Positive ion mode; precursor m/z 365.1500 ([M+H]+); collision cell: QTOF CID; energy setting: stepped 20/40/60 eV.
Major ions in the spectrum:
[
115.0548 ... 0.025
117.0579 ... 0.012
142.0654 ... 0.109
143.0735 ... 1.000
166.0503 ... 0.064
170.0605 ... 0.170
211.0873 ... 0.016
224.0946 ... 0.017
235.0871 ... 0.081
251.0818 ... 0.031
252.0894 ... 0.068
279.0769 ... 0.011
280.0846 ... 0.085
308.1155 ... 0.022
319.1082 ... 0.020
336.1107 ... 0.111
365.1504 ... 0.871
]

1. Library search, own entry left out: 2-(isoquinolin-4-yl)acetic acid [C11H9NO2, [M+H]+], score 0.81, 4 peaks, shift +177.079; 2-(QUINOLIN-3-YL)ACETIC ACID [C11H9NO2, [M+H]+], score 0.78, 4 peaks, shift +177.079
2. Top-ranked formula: C21H20N2O4
3. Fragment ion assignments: 336.1107 C19H16N2O4+; 170.0605 C11H8NO+; 143.0735 C10H9N+
4. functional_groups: amide, benzene ring, pyridine
5. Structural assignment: CCOc1cc2c(cc1NC(=O)c1ccc3nccc(C)c3c1)OCCO2
